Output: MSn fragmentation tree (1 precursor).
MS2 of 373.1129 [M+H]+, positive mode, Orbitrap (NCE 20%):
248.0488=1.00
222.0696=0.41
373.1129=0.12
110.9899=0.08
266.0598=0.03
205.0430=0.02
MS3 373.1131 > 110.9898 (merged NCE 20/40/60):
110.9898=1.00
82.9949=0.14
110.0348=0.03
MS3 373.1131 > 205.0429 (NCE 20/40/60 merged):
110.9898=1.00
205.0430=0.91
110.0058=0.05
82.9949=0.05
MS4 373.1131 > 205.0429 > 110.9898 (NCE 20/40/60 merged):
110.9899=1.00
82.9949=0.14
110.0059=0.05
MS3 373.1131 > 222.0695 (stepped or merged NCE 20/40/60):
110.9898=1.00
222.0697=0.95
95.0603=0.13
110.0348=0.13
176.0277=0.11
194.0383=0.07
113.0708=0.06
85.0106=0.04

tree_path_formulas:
C18H18FN4O2S+ -(C8H9FN2O)-> C10H9N2OS+
C18H18FN4O2S+ -(C8H6FNO)-> C10H12N3OS+
formula	C18H17FN4O2S
smiles	O=C(NCc1cccc(F)c1)N1CCC(c2noc(-c3cccs3)n2)C1
